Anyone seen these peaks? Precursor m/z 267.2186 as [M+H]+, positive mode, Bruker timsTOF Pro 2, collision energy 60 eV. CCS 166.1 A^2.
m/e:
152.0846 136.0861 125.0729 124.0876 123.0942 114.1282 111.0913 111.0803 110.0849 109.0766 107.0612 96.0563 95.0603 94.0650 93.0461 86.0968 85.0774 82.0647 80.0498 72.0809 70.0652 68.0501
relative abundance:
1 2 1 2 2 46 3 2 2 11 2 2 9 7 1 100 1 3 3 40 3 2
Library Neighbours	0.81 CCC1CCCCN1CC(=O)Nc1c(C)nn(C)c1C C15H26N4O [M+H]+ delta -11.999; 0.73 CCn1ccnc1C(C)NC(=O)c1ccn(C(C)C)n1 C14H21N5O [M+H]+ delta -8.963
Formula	C14H26N4O
Fragments	114.1282 C7H16N+, 109.0766 C6H9N2+, 95.0603 C5H7N2+, 86.0968 C5H12N+, 72.0809 C4H10N+
Smiles	O=C(CN(CCC)CCC)Nc1c(C)nn(C)c1C
Name	2-(dipropylamino)-N-(1,3,5-trimethyl-1H-pyrazol-4-yl)acetamide
